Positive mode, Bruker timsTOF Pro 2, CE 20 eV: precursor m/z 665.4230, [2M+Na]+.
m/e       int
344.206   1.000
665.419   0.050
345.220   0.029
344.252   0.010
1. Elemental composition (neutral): C16H27N5O2
